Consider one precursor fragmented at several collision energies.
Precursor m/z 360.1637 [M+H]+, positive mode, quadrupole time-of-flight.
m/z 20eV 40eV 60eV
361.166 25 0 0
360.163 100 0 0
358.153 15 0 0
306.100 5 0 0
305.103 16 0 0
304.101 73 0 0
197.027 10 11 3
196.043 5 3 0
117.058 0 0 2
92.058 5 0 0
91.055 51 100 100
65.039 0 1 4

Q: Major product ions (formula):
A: 197.027 C9H9O3S+, 91.055 C7H7+
Q: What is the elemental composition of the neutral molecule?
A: C20H25NO3S
Q: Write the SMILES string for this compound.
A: CCC(C)N(Cc1ccccc1)C(=O)c1ccc(C)c(S(C)(=O)=O)c1
